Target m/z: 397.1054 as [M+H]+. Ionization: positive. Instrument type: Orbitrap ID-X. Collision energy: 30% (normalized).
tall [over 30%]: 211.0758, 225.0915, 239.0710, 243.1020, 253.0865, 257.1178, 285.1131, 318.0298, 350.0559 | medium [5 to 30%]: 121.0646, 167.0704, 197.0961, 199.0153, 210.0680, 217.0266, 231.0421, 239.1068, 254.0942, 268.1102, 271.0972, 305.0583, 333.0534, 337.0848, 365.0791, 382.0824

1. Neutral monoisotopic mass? 396.0974
2. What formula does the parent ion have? C18H22O8P+
3. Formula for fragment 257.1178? C16H17O3+
4. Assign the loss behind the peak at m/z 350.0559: C2H7O
5. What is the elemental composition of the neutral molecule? C18H21O8P
6. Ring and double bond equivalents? 9
7. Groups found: methoxy; phosphate; benzene ring
8. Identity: Fosbretabulin
9. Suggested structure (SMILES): COc1ccc(C=Cc2cc(OC)c(OC)c(OC)c2)cc1OP(=O)(O)O
